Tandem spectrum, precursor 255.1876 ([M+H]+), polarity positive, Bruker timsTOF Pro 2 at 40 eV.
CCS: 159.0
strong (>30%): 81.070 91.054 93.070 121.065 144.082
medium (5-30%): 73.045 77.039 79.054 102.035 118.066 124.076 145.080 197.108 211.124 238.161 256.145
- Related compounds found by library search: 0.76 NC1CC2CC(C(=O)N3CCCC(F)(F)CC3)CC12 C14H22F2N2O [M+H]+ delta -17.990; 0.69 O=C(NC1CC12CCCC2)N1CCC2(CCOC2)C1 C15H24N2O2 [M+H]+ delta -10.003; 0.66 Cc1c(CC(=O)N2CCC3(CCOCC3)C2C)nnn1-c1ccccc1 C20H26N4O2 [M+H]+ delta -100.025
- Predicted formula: C14H23FN2O
- Determine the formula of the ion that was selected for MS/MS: C14H24FN2O+
- Write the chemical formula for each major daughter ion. 144.082 C7H11FNO+; 121.065 C8H9O+; 93.070 C7H9+; 91.054 C7H7+; 81.070 C6H9+
- Tentative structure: CC1(F)CCN(C(=O)C2CC3CC(N)C3C2)CC1
- So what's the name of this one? rac-(1R,5R,6S)-3-(4-fluoro-4-methylpiperidine-1-carbonyl)bicyclo[3.2.0]heptan-6-amine
